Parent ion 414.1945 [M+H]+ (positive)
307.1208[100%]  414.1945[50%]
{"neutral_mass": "413.1870", "candidate_formulas": "C15H30Cl2FN7O (-0.2 ppm), C14H30ClFN7O2P (+0.3 ppm), C23H28ClN3O2 (+0.5 ppm), C18H31ClF3N3S (-1.7 ppm), C21H33ClNO3P (-3.5 ppm); 46 CHNOPSFCl formulas within 5 ppm", "formula": "C23H28ClN3O2", "precursor_ion": "C23H29ClN3O2+", "fragments": "307.1208 C16H20ClN2O2+", "rdbe": "11", "class": "Benzoyl derivatives", "groups": "amide, aniline nitrogen, benzene ring, piperidine, aryl chloride", "smiles": "CN(CCCNC(=O)C1CCCN(C(=O)c2cccc(Cl)c2)C1)c1ccccc1", "instrument": "Orbitrap ID-X", "collision_energy": "NCE 20%"}
